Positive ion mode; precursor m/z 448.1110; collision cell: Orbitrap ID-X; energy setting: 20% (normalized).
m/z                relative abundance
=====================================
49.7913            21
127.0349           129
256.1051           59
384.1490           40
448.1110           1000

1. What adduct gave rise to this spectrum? [M+H]+
2. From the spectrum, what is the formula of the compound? C19H18F5N3O2S
3. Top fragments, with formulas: 256.1051 C12H13F3N3+, 127.0349 C7H5F2+
4. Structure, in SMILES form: O=S(=O)(Cc1cc(F)ccc1F)N1CCC2CN(c3ccc(C(F)(F)F)cn3)CC21
